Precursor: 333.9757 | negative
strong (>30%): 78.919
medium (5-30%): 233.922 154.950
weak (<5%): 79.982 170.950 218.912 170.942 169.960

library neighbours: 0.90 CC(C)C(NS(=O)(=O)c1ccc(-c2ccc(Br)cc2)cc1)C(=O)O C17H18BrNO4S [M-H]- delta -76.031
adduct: [M-H]-
formula: C11H14BrNO4S
groups: carboxylic acid, sulfonamide, benzene ring, aryl bromide
smiles: CC(C)C(NS(=O)(=O)c1ccc(Br)cc1)C(=O)O
instrument: Bruker timsTOF Pro 2
collision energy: 60 eV
ccs: 163.8
